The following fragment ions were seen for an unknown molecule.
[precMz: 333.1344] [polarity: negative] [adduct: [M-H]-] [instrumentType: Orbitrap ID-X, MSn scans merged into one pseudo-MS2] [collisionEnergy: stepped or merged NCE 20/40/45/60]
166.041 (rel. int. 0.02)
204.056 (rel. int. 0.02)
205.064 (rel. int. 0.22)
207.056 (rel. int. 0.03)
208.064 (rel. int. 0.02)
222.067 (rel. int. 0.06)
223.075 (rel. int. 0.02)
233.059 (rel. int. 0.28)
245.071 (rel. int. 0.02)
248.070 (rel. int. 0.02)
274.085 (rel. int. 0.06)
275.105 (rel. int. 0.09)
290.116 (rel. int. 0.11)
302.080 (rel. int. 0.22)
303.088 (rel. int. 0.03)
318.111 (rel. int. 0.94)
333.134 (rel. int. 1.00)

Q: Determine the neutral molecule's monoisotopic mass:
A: 334.1430
Q: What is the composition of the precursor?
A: C19H17N4O2-
Q: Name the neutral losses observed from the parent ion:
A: CH3 (a methyl radical) to 318.111
Q: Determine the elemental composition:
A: C19H18N4O2
Q: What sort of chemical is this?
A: Organoheterocyclic compounds > Benzimidazoles > Phenylbenzimidazoles
Q: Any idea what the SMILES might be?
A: C1C(=O)NN=C(c2ccc3nc(-c4ccc(OC)cc4)[nH]c3c2)C1C
Q: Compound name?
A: pimobendan
